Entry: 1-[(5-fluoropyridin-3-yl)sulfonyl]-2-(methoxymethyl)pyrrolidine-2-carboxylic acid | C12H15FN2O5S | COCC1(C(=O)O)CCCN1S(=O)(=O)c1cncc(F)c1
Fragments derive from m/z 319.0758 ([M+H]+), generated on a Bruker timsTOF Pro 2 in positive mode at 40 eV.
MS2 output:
Dominant (> 30 %): 80.0503 98.0407 [C5H5FN+] 112.0764 [C6H10NO+]. Intermediate (5–30 %): 82.0659 [C5H8N+] 96.0250 [C5H3FN+] 97.0328 98.0607 [C5H8NO+] 114.0357 114.0554 [C5H8NO2+] 114.0921 [C6H12NO+] 158.0822 [C7H12NO3+] 162.0028 [C5H5FNO2S+]. Minor (≤ 5 %): 84.0821 [C5H10N+] 85.0657 [C5H9O+] 86.0409 96.0451 113.0279 126.0558 159.9872 [C5H3FNO2S+] 179.0971.
